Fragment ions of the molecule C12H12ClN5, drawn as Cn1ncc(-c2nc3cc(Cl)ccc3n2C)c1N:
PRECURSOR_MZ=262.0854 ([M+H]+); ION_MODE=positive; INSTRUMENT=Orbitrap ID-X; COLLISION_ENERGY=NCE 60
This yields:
[57.045 460]
[165.022 546]
[166.030 320]
[177.022 310]
[179.037 999]
[190.017 820]
[191.038 775]
[203.025 346]
[204.033 630]
[206.048 583]
[218.048 248]
[219.044 584]
[226.109 379]
[230.036 824]
[246.055 781]
[247.062 300]
